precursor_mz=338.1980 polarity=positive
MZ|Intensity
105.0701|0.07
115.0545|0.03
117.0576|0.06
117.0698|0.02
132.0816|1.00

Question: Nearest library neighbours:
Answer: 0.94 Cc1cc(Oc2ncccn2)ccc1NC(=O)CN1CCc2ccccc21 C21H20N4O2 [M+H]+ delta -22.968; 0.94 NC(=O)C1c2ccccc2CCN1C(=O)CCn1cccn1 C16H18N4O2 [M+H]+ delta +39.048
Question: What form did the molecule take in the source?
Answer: [M+H]+
Question: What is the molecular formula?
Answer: C19H23N5O
Question: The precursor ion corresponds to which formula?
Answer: C19H24N5O+
Question: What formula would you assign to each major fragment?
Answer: 132.0816 C9H10N+; 117.0576 C8H7N+; 115.0545 C9H7+; 105.0701 C8H9+
Question: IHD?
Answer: 11
Question: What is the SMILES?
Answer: NC(=O)C1c2ccccc2CCN1Cc1nnc(C2CC2)n1C1CC1
Question: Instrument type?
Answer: Bruker timsTOF Pro 2
Question: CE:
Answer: 60 eV
Question: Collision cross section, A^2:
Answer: 182.7
